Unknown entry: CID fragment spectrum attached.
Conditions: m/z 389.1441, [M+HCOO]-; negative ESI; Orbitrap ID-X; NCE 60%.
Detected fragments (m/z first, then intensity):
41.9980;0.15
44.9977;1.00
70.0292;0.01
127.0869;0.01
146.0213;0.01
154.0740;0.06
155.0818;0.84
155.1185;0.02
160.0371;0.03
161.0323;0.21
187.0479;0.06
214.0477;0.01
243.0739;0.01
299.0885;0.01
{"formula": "C15H19F3N4O2", "groups": "lactam, urea, pyridine, piperazine, trifluoromethyl", "smiles": "CC(C)CNC(=O)N1CCN(c2ccnc(C(F)(F)F)c2)C(=O)C1"}
